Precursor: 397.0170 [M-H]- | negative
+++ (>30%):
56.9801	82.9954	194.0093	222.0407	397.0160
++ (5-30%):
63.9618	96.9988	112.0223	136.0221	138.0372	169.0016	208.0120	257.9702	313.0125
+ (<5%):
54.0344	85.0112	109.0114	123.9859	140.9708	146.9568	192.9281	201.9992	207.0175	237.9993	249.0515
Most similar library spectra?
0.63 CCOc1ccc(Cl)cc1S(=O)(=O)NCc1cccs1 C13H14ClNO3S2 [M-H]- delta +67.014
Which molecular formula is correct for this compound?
C16H18N2O2S4
Canonical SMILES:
CCc1csc(-c2ccc(S(=O)(=O)NC(CC)c3cccs3)s2)n1
What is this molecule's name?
5-(4-ETHYL-1,3-THIAZOL-2-YL)-N-[1-(THIOPHEN-2-YL)PROPYL]THIOPHENE-2-SULFONAMIDE
Instrument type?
Orbitrap ID-X, MSn scans merged into one pseudo-MS2
Energy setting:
merged NCE 20/30/40/60
